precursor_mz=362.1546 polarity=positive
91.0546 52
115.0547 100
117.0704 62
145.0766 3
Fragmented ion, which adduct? [M+H]+
Formulas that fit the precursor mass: C16H28NO4PS (-0.9 ppm), C14H22F2N5O2P (-1.6 ppm), C18H20F5NO (+2.3 ppm), C18H23N3O3S (+3.6 ppm), C15H27N3O3S2 (-5.7 ppm); 75 CHNOPSFCl formulas within 10 ppm
What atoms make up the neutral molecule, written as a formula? C18H23N3O3S
Peak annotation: 145.0766 C9H9N2+, 117.0704 C9H9+, 115.0547 C9H7+, 91.0546 C7H7+
Rings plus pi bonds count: 9
Write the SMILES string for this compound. O=S(=O)(Nc1nnc(CC2CCCCC2)o1)c1ccc2c(c1)CCC2
Instrument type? Bruker timsTOF Pro 2
CE: 60 eV
Collision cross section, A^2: 193.5
